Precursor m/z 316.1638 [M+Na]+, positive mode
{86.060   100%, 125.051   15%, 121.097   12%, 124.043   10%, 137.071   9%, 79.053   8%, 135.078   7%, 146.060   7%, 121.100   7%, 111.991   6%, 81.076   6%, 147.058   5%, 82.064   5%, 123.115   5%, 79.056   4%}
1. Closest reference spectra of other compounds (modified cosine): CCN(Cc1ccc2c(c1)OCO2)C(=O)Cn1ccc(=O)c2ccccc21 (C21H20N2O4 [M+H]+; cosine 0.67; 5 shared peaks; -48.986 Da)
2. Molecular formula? C15H23N3O3
3. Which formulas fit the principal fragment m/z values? 135.078 C7H12NaO+, 86.060 C4H8NO+, 82.064 C5H8N+
4. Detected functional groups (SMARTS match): amide; morpholine
5. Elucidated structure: O=C(CCC1CCCCC1)N1CCOCC1c1ncon1
6. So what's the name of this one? 3-cyclohexyl-1-[3-(1,2,4-oxadiazol-3-yl)morpholin-4-yl]propan-1-one
7. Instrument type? Bruker timsTOF Pro 2
8. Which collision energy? 40 eV
9. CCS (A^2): 181.3
